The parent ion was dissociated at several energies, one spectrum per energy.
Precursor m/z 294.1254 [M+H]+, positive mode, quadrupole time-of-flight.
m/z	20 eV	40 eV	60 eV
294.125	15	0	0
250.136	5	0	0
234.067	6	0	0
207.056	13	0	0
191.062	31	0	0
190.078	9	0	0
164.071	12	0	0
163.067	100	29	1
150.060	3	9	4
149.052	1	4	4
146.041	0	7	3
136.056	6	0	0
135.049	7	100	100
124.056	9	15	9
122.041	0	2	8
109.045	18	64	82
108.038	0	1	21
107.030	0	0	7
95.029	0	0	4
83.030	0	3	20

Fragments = 207.056 C10H8FN2O2+; 191.062 C10H8FN2O+; 163.067 C9H8FN2+; 109.045 C7H6F+; 108.038 C7H5F+
Formula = C14H16FN3O3
Smiles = C(CC)NC(=O)Cn1c(Cc2ccc(F)cc2)noc1=O
